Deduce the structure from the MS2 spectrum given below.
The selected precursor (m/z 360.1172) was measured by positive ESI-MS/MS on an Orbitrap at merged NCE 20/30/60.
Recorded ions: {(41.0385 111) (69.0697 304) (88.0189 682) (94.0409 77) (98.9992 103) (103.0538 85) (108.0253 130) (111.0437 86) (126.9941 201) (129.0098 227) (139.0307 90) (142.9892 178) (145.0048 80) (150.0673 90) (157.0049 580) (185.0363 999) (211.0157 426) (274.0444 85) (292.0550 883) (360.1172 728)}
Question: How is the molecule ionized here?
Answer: [M+H]+
Question: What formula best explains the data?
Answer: C17H20ClF2NO3
Question: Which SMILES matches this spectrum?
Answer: O=C(c1cc(Cl)c2c(c1)OCCCO2)N(CC(F)F)CC1CCC1
Question: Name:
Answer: 9-chloro-N-(cyclobutylmethyl)-N-(2,2-difluoroethyl)-3,4-dihydro-2H-1,5-benzodioxepine-7-carboxamide
